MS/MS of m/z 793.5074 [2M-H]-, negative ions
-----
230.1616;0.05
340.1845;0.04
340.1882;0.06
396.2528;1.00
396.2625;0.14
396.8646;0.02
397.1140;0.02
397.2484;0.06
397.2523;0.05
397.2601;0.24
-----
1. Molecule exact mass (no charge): 397.2590
2. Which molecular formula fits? C21H31N7O
3. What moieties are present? amide, pyridine, pyrazole
4. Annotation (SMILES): n1(C(C)(C)C)ncnc1NC(=O)c1cc(C(C)C)nc2c1c(C)nn2C(C)(C)C
5. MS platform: Bruker timsTOF Pro 2
6. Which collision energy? 60 eV
7. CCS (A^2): 282.4
